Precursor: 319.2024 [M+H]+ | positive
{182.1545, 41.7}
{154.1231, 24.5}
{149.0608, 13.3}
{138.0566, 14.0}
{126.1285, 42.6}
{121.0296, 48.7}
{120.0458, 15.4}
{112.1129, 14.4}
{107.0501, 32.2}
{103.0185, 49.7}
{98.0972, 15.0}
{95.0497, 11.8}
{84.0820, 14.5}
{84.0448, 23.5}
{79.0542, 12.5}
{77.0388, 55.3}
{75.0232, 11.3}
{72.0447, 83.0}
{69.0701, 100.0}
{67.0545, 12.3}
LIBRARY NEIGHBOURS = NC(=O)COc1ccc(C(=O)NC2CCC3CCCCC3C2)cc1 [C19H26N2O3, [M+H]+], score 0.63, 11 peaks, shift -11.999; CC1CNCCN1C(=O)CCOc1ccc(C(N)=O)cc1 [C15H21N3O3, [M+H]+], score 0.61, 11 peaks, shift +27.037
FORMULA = C18H26N2O3
GROUPS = amide; benzene ring
SMILES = CC1CCCC(C)N(C(=O)CCOc2ccc(C(N)=O)cc2)C1
INSTRUMENT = Bruker timsTOF Pro 2
COLLISION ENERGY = 60 eV
CCS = 185.2
